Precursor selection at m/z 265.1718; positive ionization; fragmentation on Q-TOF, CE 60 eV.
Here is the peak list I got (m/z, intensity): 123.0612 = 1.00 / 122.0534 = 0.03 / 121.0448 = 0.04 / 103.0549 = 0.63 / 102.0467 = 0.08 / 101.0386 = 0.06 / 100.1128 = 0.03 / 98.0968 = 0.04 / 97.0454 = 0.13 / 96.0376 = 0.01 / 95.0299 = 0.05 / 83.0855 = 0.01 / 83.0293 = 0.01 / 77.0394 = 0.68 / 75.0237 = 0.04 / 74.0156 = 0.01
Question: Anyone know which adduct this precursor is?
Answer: [M+H]+
Question: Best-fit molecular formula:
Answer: C15H21FN2O
Question: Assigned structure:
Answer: Cc1ccc(CNC(=O)N2CCCCC2C)cc1F
